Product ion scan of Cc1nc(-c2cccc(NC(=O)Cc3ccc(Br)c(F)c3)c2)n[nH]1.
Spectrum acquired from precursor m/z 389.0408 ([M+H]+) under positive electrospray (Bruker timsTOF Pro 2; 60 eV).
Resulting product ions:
92.050 10 C6H6N+
107.030 6 C7H4F+
107.061 10
108.037 16 C7H5F+
118.053 5
119.061 15
134.072 14
147.080 23
174.090 13
175.099 37
186.956 100 C7H5BrF+
201.078 5 C10H9N4O+
CCS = 192.9
